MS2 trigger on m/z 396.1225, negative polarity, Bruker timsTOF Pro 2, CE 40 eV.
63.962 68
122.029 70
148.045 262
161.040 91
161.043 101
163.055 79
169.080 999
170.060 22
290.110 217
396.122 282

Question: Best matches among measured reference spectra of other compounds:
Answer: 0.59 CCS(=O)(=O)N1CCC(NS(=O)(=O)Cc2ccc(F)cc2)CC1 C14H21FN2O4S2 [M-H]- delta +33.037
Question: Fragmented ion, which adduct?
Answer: [M-H]-
Question: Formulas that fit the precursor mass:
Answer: C18H24FN3O2S2 (+1.0 ppm), C25H19NO4 (-4.1 ppm), C20H22F3NO2S (-6.4 ppm), C23H24FNS2 (-9.2 ppm); 143 CHNOPSFCl formulas within 10 ppm
Question: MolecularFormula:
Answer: C18H24FN3O2S2
Question: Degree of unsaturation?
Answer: 8
Question: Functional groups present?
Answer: tertiary amine; sulfonamide; benzene ring; piperidine; thiazole; aryl fluoride
Question: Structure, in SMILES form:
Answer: CCCS(=O)(=O)NC1CCN(Cc2csc(-c3ccc(F)cc3)n2)CC1
